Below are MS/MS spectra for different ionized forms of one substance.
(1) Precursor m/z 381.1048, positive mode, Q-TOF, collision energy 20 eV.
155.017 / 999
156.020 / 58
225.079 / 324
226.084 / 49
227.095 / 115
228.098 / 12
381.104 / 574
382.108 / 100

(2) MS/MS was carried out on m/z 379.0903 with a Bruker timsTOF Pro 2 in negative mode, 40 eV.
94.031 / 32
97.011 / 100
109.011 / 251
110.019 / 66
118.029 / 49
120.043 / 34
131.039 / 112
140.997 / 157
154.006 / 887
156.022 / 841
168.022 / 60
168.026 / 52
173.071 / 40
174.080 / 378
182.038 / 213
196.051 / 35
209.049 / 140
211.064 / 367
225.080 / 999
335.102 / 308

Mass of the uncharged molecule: 380.0975 from 381.1048 as [M+H]+, 380.0976 from 379.0903 as [M-H]-.
Elemental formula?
C18H21ClN2O3S
Peak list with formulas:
from the [M-H]- precursor, 225.080 C11H14ClN2O-, 211.064 C10H12ClN2O-, 174.080 C10H10N2O-, 156.022 C7H7ClNO-, 154.006 C7H5ClNO-
Give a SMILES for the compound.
COc1ccc(Cl)c(N2CCN(Cc3cc(C(=O)O)sc3C)CC2)c1
